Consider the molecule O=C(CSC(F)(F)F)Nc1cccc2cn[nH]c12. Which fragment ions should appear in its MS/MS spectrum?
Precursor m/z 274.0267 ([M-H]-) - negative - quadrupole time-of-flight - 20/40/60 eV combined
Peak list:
strong (>30%): 100.9683 [CF3S-]
medium (5-30%): 132.0570 [C7H6N3-] 140.9624 [C3F3OS-] 158.0360 [C8H4N3O-] 170.0363 171.0434 204.0237 [C9H6N3OS-] 274.0272 [C10H7F3N3OS-]
weak (<5%): 74.9713 [C2FS-] 157.0283
